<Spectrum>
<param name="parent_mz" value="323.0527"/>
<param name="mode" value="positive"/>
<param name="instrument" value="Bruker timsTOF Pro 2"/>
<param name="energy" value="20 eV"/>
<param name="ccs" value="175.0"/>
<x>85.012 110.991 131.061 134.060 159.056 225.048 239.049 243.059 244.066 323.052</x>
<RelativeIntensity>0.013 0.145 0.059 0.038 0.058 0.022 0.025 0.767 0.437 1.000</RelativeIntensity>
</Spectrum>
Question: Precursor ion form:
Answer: [M+H]+
Question: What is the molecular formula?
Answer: C14H14N2O3S2
Question: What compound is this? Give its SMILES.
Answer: CS(=O)(=O)N1CCc2c(NC(=O)c3ccsc3)cccc21
